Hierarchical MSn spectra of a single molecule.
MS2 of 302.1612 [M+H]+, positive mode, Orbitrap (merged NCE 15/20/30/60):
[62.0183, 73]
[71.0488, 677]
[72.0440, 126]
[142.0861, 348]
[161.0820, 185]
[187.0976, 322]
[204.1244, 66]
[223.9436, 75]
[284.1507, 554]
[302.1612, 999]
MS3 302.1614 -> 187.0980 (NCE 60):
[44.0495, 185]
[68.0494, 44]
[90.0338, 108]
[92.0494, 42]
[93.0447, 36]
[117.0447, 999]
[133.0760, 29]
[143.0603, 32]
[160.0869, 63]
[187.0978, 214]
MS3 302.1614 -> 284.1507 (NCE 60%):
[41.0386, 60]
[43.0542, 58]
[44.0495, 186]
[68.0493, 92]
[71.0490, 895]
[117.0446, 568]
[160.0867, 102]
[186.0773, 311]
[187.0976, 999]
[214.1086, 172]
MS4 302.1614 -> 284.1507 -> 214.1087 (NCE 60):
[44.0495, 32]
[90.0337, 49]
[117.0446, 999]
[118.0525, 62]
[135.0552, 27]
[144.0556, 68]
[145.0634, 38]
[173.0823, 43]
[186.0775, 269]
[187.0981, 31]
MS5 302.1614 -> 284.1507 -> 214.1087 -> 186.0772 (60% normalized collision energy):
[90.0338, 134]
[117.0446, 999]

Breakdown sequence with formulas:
C15H20N5O2+ -(C5H9NO2)-> C10H11N4+
C15H20N5O2+ -(H2O)-> C15H18N5O+ -(C4H6O)-> C11H12N5+ -(C2H4)-> C9H8N5+
Which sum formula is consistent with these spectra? C15H19N5O2. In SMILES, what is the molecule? O=C(NCCNc1cc(-n2cccc2)ncn1)C1CCCO1.
